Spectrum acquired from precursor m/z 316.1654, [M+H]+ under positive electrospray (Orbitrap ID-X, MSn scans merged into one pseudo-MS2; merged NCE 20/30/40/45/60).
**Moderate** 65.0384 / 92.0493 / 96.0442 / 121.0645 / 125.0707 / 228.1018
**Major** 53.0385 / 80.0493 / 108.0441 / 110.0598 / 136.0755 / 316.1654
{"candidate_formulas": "C15H23F2N3S (+0.2 ppm), C17H21N3O3 (-0.5 ppm), C13H25F3NO2P (+2.0 ppm), C11H22N7O2P (+2.7 ppm), C10H18FN9O2 (+4.4 ppm); 16 CHNOPSFCl formulas within 5 ppm", "formula": "C17H21N3O3", "fragments": "136.0755 C8H10NO+; 110.0598 C6H8NO+; 108.0441 C6H6NO+; 80.0493 C5H6N+; 65.0384 C5H5+", "name": "3-[(2-ETHOXYPYRIDIN-3-YL)METHYL]-1-[(3-METHOXYPHENYL)METHYL]UREA", "smiles": "CCOc1ncccc1CNC(=O)NCc1cccc(OC)c1"}
